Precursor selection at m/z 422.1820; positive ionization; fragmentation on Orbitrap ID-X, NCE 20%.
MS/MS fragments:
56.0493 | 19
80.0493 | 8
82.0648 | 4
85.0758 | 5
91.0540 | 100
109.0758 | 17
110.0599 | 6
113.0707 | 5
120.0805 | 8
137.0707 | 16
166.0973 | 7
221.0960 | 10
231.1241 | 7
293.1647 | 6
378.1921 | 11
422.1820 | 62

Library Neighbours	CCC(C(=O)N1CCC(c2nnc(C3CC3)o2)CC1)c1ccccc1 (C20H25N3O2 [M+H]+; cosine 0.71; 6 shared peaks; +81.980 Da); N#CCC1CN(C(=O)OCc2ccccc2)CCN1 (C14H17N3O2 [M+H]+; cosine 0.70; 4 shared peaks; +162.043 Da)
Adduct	[M+H]+
Candidate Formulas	C22H23N5O4 (-0.7 ppm), C12H29F2N7O3S2 (+1.4 ppm), C15H28F4N3O4P (-1.5 ppm), C24H30Cl2FN (+1.9 ppm), C15H20F5N9 (-3.5 ppm); 66 CHNOPSFCl formulas within 5 ppm
Formula	C22H23N5O4
Fragments	378.1921 C21H24N5O2+, 120.0805 C8H10N+, 91.0540 C7H7+, 80.0493 C5H6N+, 56.0493 C3H6N+
Smiles	O=C(NCC(=O)N1CC(n2cc(COc3ccccc3)nn2)C1)OCc1ccccc1
